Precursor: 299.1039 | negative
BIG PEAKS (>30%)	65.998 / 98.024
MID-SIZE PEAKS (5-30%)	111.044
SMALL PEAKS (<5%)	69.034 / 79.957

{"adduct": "[M-H]-", "formula": "C16H16N2O4", "fragments": "111.044 C6H7O2-, 98.024 C4H4NO2-, 65.998 C3NO-", "smiles": "COC(=O)C1=C(N)OC2=C(C(=O)CCC2)C1c1cccnc1", "instrument": "Orbitrap ID-X", "collision_energy": "NCE 60%"}
